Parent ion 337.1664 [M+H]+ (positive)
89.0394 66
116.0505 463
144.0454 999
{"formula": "C19H20N4O2", "precursor_ion": "C19H21N4O2+", "fragments": "144.0454 C9H6NO+, 116.0505 C8H6N+, 89.0394 C7H5+", "smiles": "c1(C23CCCC2CN(C(=O)c2ccc(C#N)cc2C)C3)nc(C)no1", "instrument": "Bruker timsTOF Pro 2", "collision_energy": "40 eV", "ccs": "181.7"}
